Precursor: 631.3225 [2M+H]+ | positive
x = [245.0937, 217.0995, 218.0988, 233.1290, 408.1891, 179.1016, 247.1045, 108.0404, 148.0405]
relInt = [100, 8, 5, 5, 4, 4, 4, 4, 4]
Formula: C17H21N3O3
Groups: amide; methoxy; aniline nitrogen; benzene ring; pyrrolidine
Smiles: COc1ccc(C(=O)N2CCCC2)cc1NCc1cc(C)on1
Name: 2-methoxy-N-[(5-methyl-1,2-oxazol-3-yl)methyl]-5-(pyrrolidine-1-carbonyl)aniline
Instrument: Bruker timsTOF Pro 2
Collision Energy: 60 eV
Ccs: 244.7
